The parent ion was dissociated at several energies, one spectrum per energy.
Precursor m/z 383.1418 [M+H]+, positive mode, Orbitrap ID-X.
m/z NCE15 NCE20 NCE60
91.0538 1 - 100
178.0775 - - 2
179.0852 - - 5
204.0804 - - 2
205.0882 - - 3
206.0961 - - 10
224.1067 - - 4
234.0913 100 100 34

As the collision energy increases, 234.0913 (C16H12NO+) gives way to 91.0538 (C7H7+) as the dominant ion.
Assign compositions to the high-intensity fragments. 234.0913 C16H12NO+, 91.0538 C7H7+
Write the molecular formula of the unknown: C21H22N2O3S
Identify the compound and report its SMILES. CSCCC(NC(=O)c1ccc2ccn(Cc3ccccc3)c2c1)C(=O)O
